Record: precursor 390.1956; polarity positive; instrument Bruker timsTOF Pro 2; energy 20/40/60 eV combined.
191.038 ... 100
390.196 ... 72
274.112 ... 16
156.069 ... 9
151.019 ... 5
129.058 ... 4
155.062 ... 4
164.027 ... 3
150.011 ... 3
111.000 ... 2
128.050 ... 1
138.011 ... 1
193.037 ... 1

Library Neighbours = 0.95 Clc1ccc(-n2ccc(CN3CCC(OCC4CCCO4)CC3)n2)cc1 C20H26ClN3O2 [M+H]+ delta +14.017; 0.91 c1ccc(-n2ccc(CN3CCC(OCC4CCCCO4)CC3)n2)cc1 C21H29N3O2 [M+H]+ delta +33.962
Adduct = [M+H]+
Formula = C21H28ClN3O2
Groups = tertiary amine; benzene ring; piperidine; pyrazole; aryl chloride
Smiles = Clc1ccc(-n2ccc(CN3CCC(OCC4CCCCO4)CC3)n2)cc1
